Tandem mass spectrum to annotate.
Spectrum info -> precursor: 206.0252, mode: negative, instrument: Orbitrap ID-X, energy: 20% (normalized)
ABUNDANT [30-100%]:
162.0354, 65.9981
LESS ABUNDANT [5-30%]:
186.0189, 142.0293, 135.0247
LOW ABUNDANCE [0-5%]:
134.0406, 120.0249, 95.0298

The [M-H]- assignment implies a neutral mass of 206.0252 + 1.0073 = 207.0325 Da.
Entry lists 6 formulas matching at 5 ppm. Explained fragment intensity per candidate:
C5H7ClFN5O +0.8 ppm, 47%
C13H5NO2 +2.2 ppm, 47%
C10H6FNO3 -3.4 ppm, 100%
Since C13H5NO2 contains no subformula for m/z 186.0189, and C10H6FNO3 yields C10H4NO3-, the latter is preferred.
Going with C10H6FNO3 here - most fragments fit it, -3.4 ppm off, RDBE 8.
Working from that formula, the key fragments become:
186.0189 C10H4NO3-, loss of hydrogen fluoride (FH)
162.0354 C9H5FNO-, loss of carbon dioxide (CO2)
142.0293 C9H4NO-, loss of CHFO2
134.0406 C8H5FN-, loss of C2O3
65.9981 C3NO-, loss of C7H5FO2
Observed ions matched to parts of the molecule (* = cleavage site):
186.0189 *c1ccccc1-c1oncc1C(=O)O
162.0354 *c1cnoc1-c1ccccc1F
142.0293 *c1ccccc1-c1oncc1*
65.9981 *c1cnoc1*
Hence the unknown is O=C(O)c1cnoc1-c1ccccc1F, corresponding to C10H6FNO3.
